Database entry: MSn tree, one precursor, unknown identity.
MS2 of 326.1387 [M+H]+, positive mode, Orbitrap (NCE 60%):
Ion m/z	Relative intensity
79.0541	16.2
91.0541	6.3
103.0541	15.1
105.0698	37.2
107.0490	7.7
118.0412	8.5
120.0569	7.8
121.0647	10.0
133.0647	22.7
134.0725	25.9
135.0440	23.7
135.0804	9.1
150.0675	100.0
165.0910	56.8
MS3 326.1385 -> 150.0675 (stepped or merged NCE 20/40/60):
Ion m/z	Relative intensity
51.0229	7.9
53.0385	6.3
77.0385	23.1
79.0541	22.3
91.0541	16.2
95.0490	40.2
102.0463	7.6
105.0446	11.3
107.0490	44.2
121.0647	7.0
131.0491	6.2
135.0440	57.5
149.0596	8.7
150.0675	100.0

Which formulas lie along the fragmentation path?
C19H20NO4+ -(C10H10NO2)-> C9H10O2+
1. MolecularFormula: C19H19NO4
2. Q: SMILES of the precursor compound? COc1ccc(CCNc2cc(=O)oc3ccccc23)cc1OC
